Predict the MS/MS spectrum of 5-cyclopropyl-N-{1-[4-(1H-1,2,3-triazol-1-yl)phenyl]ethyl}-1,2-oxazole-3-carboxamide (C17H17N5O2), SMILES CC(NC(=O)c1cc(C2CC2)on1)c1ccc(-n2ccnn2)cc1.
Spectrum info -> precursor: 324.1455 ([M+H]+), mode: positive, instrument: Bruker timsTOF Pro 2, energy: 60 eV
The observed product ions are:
strong (>30%): 145.0640 172.0874
medium (5-30%): 77.0395 78.0470 91.0548 103.0549 104.0613 115.0548 117.0578 118.0666 171.0674 215.0939
CCS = 192.9
